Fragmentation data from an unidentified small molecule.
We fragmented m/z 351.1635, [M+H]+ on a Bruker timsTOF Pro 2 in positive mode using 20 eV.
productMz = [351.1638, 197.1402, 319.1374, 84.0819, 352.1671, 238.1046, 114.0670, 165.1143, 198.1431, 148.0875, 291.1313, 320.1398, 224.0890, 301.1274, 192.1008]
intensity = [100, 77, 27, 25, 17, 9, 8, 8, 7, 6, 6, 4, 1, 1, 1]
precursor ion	C17H21F2N4O2+
fragments	319.1374 C16H17F2N4O+; 238.1046 C13H14F2NO+; 197.1402 C9H17N4O+; 114.0670 C4H8N3O+; 84.0819 C5H10N+
formula	C17H20F2N4O2
rdbe	9
groups	amide, methoxy, benzene ring, piperidine, aryl fluoride
smiles	COCc1n[nH]c(C2CCCCN2C(=O)Cc2cc(F)ccc2F)n1
